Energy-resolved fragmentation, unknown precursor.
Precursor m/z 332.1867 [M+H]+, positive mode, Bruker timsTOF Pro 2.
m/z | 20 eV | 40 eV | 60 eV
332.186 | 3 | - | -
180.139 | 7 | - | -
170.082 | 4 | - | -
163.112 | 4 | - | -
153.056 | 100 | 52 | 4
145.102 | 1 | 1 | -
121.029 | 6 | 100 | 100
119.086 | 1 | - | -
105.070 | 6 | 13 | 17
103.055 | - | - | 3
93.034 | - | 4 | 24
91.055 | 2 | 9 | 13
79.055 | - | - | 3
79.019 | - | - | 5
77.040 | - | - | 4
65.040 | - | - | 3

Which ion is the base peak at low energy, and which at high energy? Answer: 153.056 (C8H9O3+) and 121.029 (C7H5O2+), respectively.
1. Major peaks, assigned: 153.056 C8H9O3+; 121.029 C7H5O2+; 105.070 C8H9+; 93.034 C6H5O+; 91.055 C7H7+
2. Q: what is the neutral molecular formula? C19H25NO4
3. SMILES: COC(=O)c1cc(CNC(c2ccccc2)C(C)(C)CO)oc1C
